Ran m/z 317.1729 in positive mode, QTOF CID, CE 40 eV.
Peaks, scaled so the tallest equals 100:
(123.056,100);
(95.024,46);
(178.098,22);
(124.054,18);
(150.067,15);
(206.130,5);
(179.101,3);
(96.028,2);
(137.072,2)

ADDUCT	[M+H]+
FORMULA	C15H20N6O2
SMILES	CCn1cc(C(=O)NC2CCCN(c3ncc[nH]c3=O)C2)cn1
